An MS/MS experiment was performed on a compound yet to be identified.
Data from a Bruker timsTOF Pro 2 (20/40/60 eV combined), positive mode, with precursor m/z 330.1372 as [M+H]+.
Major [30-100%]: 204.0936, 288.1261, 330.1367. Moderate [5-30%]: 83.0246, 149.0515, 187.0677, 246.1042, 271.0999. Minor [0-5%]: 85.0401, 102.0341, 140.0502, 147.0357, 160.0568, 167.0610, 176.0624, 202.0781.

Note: [M+H]+ assumed; M = 330.1372 - 1.0073 = 329.1299 Da.
Mass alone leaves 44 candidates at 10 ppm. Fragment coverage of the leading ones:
C17H20N3O2P +1.9 ppm, 96%
C10H24ClN5O3S +3.3 ppm, 95%
C16H16FN5O2 +3.4 ppm, 100%
C9H24N5O4PS +3.8 ppm, 96%
C19H15N5O +6.9 ppm, 84%
m/z 160.0568 is explained by C16H16FN5O2 as C10H7FN+; no subformula of C17H20N3O2P matches it.
Preferred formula C16H16FN5O2 -- +3.4 ppm, RDBE 11, strongest fragment support.
Fragment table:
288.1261 C14H15FN5O+, loss of ketene (C2H2O)
271.0999 C14H12FN4O+, loss of C2H5NO
246.1042 C13H13FN3O+, loss of C3H4N2O
204.0936 C11H11FN3+, loss of C5H6N2O2
187.0677 C11H8FN2+, loss of C5H9N3O2
149.0515 C8H6FN2+, loss of C8H11N3O2
85.0401 C3H5N2O+, loss of C13H12FN3O
Substructure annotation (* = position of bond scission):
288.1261 *NC1(c2nc(C)no2)CCN(c2ccc(C#N)cc2F)C1
271.0999 *C1(c2nc(C)no2)CCN(c2ccc(C#N)cc2F)C1
246.1042 *C1(NC(C)=O)CCN(c2ccc(C#N)cc2F)C1
204.0936 *NC1(*)CCN(c2ccc(C#N)cc2F)C1
With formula C16H16FN5O2, the structure that explains the spectrum is CC(=O)NC1(c2nc(C)no2)CCN(c2ccc(C#N)cc2F)C1.
